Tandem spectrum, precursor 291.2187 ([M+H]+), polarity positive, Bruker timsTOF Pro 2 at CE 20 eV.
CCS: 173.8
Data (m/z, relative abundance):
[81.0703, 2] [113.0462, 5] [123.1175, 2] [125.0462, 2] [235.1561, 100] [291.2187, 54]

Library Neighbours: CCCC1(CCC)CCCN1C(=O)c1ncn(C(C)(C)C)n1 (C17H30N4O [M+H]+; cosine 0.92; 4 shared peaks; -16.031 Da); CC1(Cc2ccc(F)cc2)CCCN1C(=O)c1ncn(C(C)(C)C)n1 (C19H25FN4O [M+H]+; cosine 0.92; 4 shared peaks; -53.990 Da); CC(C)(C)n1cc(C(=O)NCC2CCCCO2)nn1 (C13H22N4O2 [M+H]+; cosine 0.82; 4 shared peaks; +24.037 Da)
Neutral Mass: 290.2107
Formula: C16H26N4O
Fragments: 235.1561 C12H19N4O+
Groups: amide; pyrrolidine
Smiles: CC(C)(C)n1cnc(C(=O)N2CCCC23CCCCC3)n1
